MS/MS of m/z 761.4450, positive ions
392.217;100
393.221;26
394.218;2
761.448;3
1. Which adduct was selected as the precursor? [2M+Na]+
2. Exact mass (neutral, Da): 369.2277
3. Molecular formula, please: C19H27N7O
4. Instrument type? Bruker timsTOF Pro 2
5. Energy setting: 20 eV
6. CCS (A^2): 270.0
